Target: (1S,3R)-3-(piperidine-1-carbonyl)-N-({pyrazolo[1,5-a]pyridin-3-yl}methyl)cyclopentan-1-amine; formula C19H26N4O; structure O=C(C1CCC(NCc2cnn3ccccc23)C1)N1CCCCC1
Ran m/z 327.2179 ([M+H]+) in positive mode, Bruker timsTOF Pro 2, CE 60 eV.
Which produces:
78.0348 0.166 C5H4N+
104.0500 0.628 C7H6N+
131.0610 1.000 C8H7N2+
Collision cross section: 183.5
